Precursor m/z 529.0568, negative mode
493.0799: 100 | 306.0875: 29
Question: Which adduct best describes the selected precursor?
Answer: [M+Cl]-
Question: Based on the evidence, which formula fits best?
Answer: C22H27BrN2O4S
Question: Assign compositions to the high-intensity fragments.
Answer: 493.0799 C22H26BrN2O4S-
Question: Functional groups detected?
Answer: amide, sulfonamide, benzene ring, pyrrolidine, aryl bromide
Question: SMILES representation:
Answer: S(=O)(=O)(c1ccc(NC(=O)COc2cc(C)c(Br)cc2C(C)C)cc1)N1CCCC1
Question: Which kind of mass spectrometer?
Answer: Orbitrap ID-X
Question: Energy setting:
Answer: NCE 20
